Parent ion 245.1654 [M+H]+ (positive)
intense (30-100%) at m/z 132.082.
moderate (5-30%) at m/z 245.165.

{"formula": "C15H20N2O", "fragments": "132.082 C9H10N+", "groups": "amide, aniline nitrogen, benzene ring", "smiles": "O=C(CN1CCc2ccccc21)NC1CCCC1", "name": "N-cyclopentyl-2-(2,3-dihydro-1H-indol-1-yl)acetamide", "instrument": "Bruker timsTOF Pro 2", "collision_energy": "20 eV", "ccs": "162.3"}
